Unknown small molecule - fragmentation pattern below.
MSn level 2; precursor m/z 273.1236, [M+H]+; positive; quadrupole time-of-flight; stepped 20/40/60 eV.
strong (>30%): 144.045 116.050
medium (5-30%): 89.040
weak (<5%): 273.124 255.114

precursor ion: C15H17N2O3+
formula: C15H16N2O3
groups: carboxylic acid, amide, benzene ring, indole, pyrrolidine
smiles: O=C(O)CC1CCCN1C(=O)c1ccc2[nH]ccc2c1
